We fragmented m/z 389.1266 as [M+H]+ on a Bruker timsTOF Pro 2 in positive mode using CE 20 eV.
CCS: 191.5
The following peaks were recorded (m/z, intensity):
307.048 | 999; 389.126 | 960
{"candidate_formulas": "C12H23Cl2FN6O3 (+0.1 ppm), C16H19F3N4O2S (+3.2 ppm), C17H28Cl2F2OS (-3.3 ppm), C10H20Cl2F2N10 (-6.3 ppm); 153 CHNOPSFCl formulas within 10 ppm", "formula": "C16H19F3N4O2S", "fragments": "307.048 C10H10F3N4O2S+", "groups": "sulfonamide; benzene ring; trifluoromethyl", "smiles": "c1(S(=O)(=O)Nc2ncn(C3CCCCC3)n2)ccc(C(F)(F)F)cc1C"}
